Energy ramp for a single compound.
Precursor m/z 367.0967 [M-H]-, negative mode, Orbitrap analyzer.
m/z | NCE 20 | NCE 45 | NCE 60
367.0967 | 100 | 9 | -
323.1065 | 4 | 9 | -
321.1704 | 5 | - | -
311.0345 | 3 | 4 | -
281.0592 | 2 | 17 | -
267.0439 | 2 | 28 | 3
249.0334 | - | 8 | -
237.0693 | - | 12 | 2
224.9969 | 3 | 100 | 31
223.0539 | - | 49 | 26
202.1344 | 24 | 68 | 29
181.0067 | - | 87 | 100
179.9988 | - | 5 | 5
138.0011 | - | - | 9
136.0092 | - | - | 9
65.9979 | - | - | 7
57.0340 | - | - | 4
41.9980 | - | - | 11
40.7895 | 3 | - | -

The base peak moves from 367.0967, C16H19N2O6S-, at the lowest energy to 181.0067, C7H5N2O2S-, at the highest.
Question: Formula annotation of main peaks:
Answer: 281.0592 C12H13N2O4S-, 267.0439 C11H11N2O4S-, 237.0693 C11H13N2O2S-, 224.9969 C8H5N2O4S-, 223.0539 C10H11N2O2S-, 181.0067 C7H5N2O2S-, 41.9980 CNO-
Question: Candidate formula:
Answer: C16H20N2O6S
Question: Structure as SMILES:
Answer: Cc1c(C(=O)O)sc2[nH]c(=O)n(C(C)(C)C(=O)OC(C)(C)C)c(=O)c12
